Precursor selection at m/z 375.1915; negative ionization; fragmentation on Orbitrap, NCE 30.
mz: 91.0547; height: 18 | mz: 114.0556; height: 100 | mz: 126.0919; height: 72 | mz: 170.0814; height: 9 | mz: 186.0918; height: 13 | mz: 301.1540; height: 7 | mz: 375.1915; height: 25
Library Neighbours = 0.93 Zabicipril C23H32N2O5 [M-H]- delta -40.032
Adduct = [M-H]-
Neutral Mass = 376.1998
Candidate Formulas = C11H27F3N8OS (+1.9 ppm), C18H30F2N2O2S (-2.2 ppm), C20H28N2O5 (-2.8 ppm), C18H27F3N2O3 (+3.7 ppm); 32 CHNOPSFCl formulas within 5 ppm
Formula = C20H28N2O5
Fragments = 301.1540 C17H21N2O3-; 186.0918 C12H12NO-; 170.0814 C8H12NO3-; 126.0919 C7H12NO-; 114.0556 C5H8NO2-; 91.0547 C7H7-
Rdbe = 8
Name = enalapril
Smiles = CCOC(=O)C(CCc1ccccc1)NC(C)C(=O)N1CCCC1C(=O)O
